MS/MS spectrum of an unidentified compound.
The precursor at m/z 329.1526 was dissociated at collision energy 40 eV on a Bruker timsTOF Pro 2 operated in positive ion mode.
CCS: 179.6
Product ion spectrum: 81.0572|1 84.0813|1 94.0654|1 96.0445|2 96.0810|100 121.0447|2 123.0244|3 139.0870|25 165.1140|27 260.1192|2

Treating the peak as [M+H]+ leaves a neutral of 329.1526 - 1.0073 = 328.1453 Da.
Mass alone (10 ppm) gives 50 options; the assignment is C16H17FN6O, error +1.6 ppm, RDBE 11.
My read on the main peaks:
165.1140 C8H13N4+, loss of C8H5FN2O
96.0810 C6H10N+, loss of C10H8FN5O
Portions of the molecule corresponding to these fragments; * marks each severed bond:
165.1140 *CN1CCCC1Cn1cncn1
96.0810 *CC1CCCN1C*
Answer: C16H17FN6O, C1CCC(Cn2cncn2)N1Cc1nnc(-c2ccc(F)cc2)o1
